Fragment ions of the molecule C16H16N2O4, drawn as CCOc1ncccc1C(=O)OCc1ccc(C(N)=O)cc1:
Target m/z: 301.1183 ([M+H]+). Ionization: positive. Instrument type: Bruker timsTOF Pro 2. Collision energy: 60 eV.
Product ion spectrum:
106.065   100, 77.039   15, 79.054   10, 89.039   8, 91.054   2
CCS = 171.8
